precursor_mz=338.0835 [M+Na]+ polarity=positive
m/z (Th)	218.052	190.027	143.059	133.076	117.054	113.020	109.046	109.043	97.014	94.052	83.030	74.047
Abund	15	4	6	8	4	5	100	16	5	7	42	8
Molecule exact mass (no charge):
315.0941
Possible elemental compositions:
C14H18FNO4S (+0.7 ppm), C10H23ClN3O2PS (+1.8 ppm), C18H10FN5 (+7.2 ppm); 46 CHNOPSFCl formulas within 10 ppm
MolecularFormula:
C14H18FNO4S
Assign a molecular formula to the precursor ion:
C14H18FNNaO4S+
Note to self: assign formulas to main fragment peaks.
109.046 C7H6F+
What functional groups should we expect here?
amide; sulfone; benzene ring; aryl fluoride
Proposed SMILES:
O=C(CS(=O)(=O)Cc1ccc(F)cc1)NCC1CCCO1
Which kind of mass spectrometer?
Bruker timsTOF Pro 2
CE:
60 eV
CCS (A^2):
172.8
